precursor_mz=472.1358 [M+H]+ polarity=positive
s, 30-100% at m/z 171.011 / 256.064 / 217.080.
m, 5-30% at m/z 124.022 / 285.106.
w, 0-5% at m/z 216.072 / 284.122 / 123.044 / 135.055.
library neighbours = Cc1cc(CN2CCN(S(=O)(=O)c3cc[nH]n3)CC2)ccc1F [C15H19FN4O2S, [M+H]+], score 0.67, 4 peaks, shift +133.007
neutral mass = 471.1286
candidate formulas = C15H26F5N3O4S2 (+0.1 ppm), C23H25N3O4S2 (-0.3 ppm), C27H17N7S (+4.1 ppm); 163 CHNOPSFCl formulas within 5 ppm
formula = C23H25N3O4S2
name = BI-6C9
smiles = C(CCNS(=O)(=O)c1ccc(OC)cc1)C(=O)Nc1ccc(Sc2ccc(N)cc2)cc1
instrument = Orbitrap ID-X
collision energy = NCE 20
